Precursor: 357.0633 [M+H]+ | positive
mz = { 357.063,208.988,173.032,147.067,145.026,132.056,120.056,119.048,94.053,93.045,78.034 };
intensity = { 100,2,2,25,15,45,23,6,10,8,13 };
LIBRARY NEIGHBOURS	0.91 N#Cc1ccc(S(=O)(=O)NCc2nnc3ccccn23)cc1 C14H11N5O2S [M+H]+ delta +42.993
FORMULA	C14H11F3N4O2S
SMILES	O=S(=O)(NCc1nnc2ccccn12)c1ccc(C(F)(F)F)cc1
NAME	N-({[1,2,4]triazolo[4,3-a]pyridin-3-yl}methyl)-4-(trifluoromethyl)benzene-1-sulfonamide
INSTRUMENT	Bruker timsTOF Pro 2
COLLISION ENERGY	20/40/60 eV combined
CCS	178.0
